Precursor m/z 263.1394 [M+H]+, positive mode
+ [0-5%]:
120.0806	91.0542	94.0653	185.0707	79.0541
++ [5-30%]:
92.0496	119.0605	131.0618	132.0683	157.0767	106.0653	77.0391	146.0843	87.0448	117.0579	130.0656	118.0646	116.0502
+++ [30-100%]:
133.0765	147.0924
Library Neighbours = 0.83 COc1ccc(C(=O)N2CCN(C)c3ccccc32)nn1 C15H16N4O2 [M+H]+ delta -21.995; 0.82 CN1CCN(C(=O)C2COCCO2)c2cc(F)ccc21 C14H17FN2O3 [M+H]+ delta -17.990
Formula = C14H18N2O3
Fragments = 147.0924 C9H11N2+, 133.0765 C8H9N2+, 92.0496 C6H6N+
Diagnostic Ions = 77.0391 = phenyl
Smiles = CN1CCN(C(=O)C2COCCO2)c2ccccc21
Instrument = Bruker timsTOF Pro 2
Collision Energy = 60 eV
Ccs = 155.3
